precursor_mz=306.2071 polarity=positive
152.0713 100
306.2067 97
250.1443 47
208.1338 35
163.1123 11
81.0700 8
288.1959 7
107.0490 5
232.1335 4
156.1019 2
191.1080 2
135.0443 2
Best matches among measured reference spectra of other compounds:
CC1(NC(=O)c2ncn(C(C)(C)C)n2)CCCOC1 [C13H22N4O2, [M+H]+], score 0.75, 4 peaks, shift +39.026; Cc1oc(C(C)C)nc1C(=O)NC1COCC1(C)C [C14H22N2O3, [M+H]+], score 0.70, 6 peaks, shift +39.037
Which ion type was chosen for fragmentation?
[M+H]+
Candidate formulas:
C15H28FNO4 (-1.4 ppm), C18H27NO3 (+2.4 ppm), C16H24FN5 (-5.7 ppm); 10 CHNOPSFCl formulas within 10 ppm
Which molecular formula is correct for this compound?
C18H27NO3
Q: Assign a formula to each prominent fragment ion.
250.1443 C14H20NO3+, 208.1338 C12H18NO2+, 163.1123 C11H15O+, 152.0713 C8H10NO2+, 81.0700 C6H9+
Deduced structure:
CC(C)(C)c1ccc(OCC(=O)NC2CCC(O)CC2)cc1
MS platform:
Bruker timsTOF Pro 2
Collision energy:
20 eV
CCS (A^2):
189.1
